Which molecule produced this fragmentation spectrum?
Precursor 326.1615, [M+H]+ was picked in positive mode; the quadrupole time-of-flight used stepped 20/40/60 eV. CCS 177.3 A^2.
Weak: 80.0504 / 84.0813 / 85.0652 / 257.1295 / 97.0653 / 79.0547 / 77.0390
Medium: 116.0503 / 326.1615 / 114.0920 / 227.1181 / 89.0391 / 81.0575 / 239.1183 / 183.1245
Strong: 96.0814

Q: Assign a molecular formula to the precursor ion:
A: C17H20N5O2+
Q: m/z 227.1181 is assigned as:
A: C14H15N2O+
Q: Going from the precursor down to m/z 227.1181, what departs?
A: C3H5N3O
Q: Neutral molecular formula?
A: C17H19N5O2
Q: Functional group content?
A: amide; alcohol; nitrile; benzene ring; piperidine
Q: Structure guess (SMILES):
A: N#Cc1ccc(CC(=O)N2CCCC(O)(Cn3ccnn3)C2)cc1
